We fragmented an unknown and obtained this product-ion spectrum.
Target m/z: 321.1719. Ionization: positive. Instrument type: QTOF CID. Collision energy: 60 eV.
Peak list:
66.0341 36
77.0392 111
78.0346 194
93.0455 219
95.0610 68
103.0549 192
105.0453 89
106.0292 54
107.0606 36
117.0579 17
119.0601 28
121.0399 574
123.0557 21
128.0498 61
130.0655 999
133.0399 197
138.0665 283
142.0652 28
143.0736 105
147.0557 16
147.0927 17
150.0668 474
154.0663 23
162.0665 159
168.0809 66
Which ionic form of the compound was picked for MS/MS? [M+H]+. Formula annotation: C19H20N4O. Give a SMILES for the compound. O=C(NCc1cc2ccccc2[nH]1)c1ccc(NCC2CC2)nc1.
